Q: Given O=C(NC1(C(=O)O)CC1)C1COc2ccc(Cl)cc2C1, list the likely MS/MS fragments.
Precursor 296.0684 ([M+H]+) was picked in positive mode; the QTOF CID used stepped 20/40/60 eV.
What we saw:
           n    ProductMz    Abundance   assignment
           1     103.0550           65        C8H7+
           2     110.0606           23      C6H8NO+
           3     131.0497           16       C9H7O+
           4     132.0576           26
           5     139.0319           57      C8H8Cl+
           6     167.0264           92     C9H8ClO+
           7     250.0638          100 C13H13ClNO2+
           8     278.0585           54 C14H13ClNO3+
